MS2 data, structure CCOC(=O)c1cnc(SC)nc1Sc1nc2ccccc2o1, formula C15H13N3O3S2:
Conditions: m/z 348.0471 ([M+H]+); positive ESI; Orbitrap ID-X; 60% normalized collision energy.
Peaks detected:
major [30-100%]: [92.983 / 125.017 [C5H5N2S+] / 136.980 [C5HN2OS+] / 141.045 / 145.040 / 169.040 / 176.004 / 200.979 [C6H5N2O2S2+] / 201.012 / 218.989 / 229.007 / 302.005 [C13H8N3O2S2+]]
moderate [5-30%]: [191.027 / 241.031 / 269.026 / 274.010 [C12H8N3OS2+]]
